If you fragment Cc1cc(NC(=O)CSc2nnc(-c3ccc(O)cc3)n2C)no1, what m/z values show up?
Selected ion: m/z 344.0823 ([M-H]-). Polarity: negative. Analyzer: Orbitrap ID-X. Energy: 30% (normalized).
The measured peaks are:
97.040|11% = C4H5N2O-; 118.029|5%; 174.067|7%; 205.031|100%; 206.039|28% = C9H8N3OS-
218.039|9% = C10H8N3OS-; 246.034|12% = C11H8N3O2S-
